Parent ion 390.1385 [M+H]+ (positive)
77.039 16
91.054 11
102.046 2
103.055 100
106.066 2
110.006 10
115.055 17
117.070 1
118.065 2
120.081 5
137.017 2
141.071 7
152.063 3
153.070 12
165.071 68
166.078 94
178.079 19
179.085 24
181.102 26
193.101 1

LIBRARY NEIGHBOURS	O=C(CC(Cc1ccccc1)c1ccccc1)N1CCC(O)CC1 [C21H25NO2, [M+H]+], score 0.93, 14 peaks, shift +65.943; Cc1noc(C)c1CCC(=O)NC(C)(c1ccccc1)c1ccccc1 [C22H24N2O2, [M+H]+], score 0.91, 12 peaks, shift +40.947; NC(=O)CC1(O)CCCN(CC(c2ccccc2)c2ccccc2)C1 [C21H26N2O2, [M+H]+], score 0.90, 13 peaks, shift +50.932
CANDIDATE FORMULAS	C21H19N5OS (+0.5 ppm), C14H26Cl2FN3O4 (+7.2 ppm), C14H28FNO6S2 (-7.7 ppm); 112 CHNOPSFCl formulas within 10 ppm
FORMULA	C21H19N5OS
PRECURSOR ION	C21H20N5OS+
FRAGMENTS	181.102 C14H13+, 179.085 C14H11+, 120.081 C8H10N+, 103.055 C8H7+, 91.054 C7H7+, 77.039 C6H5+
DIAGNOSTIC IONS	91.054 = benzyl/tropylium; 77.039 = phenyl
SMILES	c1ccc(CC(NC(=O)Cn2nnc(-c3cccs3)n2)c2ccccc2)cc1
INSTRUMENT	Bruker timsTOF Pro 2
COLLISION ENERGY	60 eV
CCS	199.8
